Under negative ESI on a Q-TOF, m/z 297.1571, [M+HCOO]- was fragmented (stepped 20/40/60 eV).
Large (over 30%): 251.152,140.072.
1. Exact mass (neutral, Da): 252.1586
2. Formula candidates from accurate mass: C12H20N4O2 (+1.1 ppm), C9H21FN4O3 (-3.5 ppm), C7H21ClN8 (+4.5 ppm); 6 CHNOPSFCl formulas within 10 ppm
3. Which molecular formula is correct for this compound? C12H20N4O2
4. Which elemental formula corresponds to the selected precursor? C13H21N4O4-
5. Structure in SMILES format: Cc1nn(C)cc1NC(=O)NC1CCCCC1O
